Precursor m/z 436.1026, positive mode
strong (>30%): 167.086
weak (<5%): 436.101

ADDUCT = [M+H]+
NEUTRAL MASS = 435.0946
FORMULA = C23H22BrN3O
RDBE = 14
SMILES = O=C(c1cncc(Br)c1)N1CCN(C(c2ccccc2)c2ccccc2)CC1
NAME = 1-(5-bromopyridine-3-carbonyl)-4-(diphenylmethyl)piperazine
INSTRUMENT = Bruker timsTOF Pro 2
COLLISION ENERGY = 20 eV
CCS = 263.4
